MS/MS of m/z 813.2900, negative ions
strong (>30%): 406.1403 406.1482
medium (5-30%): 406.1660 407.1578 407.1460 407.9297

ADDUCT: [2M-H]-
FORMULA: C22H21N3O5
FRAGMENTS: 406.1403 C22H20N3O5-
RDBE: 14
INSTRUMENT: Bruker timsTOF Pro 2
COLLISION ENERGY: 20 eV
CCS: 276.1
